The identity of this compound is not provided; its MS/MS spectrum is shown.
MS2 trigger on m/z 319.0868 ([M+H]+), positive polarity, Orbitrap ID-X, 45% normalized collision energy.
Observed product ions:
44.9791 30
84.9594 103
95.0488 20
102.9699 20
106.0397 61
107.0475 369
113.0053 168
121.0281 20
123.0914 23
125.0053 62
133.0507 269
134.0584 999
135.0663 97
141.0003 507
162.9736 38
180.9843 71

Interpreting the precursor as [M+H]+ gives M = 319.0868 - 1.0073, i.e. 318.0795 Da.
Q: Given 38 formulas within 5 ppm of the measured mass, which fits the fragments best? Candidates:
C11H15FN4O4S -0.9 ppm, 92%
C14H14N4O3S +2.7 ppm, 92%
C10H13F2N6O2P -3.3 ppm, 69%
C11H13ClF2N6O -3.8 ppm, 68%
Coverage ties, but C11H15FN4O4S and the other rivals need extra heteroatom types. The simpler C14H14N4O3S is right (+2.7 ppm; RDBE 10).
Key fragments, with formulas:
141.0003 C6H5O2S+, loss of C8H10N4O
135.0663 C6H7N4+, loss of C8H8O3S
134.0584 C6H6N4+, loss of C8H9O3S
133.0507 C6H5N4+, loss of C8H10O3S
125.0053 C6H5OS+, loss of C8H10N4O2
113.0053 C5H5OS+, loss of C9H10N4O2
Annotated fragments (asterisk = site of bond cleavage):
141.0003 *c1ccccc1S(*)(=O)=O
135.0663 *Nc1cnc2ccnn2c1
134.0584 *Nc1cnc2ccnn2c1
133.0507 *Nc1cnc2ccnn2c1
Conclusion: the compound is CCOc1ccccc1S(=O)(=O)Nc1cnc2ccnn2c1, formula C14H14N4O3S.
